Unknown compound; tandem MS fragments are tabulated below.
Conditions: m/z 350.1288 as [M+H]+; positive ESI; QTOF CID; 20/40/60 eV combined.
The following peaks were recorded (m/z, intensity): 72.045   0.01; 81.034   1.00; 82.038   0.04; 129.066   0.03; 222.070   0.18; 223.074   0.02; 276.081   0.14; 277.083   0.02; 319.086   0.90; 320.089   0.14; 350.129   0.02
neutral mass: 349.1209
precursor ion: C15H20N5O3S+
neutral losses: CH5N (methylamine) to 319.086
formula: C15H19N5O3S
groups: amide; urea; thioether; furan
smiles: CNC(=O)NC(=O)CCSc1nnc(C2CC2)n1Cc1ccco1
